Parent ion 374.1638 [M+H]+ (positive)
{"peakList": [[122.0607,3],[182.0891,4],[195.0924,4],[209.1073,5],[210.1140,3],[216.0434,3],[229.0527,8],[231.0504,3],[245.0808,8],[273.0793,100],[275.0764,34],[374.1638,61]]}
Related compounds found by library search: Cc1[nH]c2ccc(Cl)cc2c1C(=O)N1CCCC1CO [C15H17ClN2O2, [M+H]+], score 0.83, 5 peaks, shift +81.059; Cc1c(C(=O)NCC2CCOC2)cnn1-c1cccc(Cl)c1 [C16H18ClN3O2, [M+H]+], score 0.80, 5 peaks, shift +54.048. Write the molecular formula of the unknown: C20H24ClN3O2. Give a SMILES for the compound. O=C(NCC1CCOC1)c1nn(-c2ccc(Cl)cc2)c2c1CCCCC2. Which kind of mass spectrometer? Bruker timsTOF Pro 2. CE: 20/40/60 eV combined. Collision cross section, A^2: 193.0.
